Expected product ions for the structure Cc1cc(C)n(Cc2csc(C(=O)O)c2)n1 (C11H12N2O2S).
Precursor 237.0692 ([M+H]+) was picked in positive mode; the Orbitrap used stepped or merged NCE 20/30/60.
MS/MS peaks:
- > 30 %: 141.000 [C6H5O2S+]
- 5–30 %: 53.038; 97.011 [C5H5S+]; 122.990 [C6H3OS+]; 237.069 [C11H13N2O2S+]
- ≤ 5 %: 44.979; 68.979; 94.995 [C5H3S+]
